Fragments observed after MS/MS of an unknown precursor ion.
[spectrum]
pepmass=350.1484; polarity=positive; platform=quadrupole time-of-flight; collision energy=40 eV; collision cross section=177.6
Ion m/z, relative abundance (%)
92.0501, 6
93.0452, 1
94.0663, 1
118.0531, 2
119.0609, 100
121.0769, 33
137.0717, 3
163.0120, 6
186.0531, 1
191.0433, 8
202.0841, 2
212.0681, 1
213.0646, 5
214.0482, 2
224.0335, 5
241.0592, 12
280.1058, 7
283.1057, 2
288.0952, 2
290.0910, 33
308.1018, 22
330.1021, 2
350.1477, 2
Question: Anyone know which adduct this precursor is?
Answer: [M+H]+
Question: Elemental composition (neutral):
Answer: C18H18F3N3O
Question: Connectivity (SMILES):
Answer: CC(C)N(C(=O)c1ccnc(C2CC2)n1)c1cccc(C(F)(F)F)c1
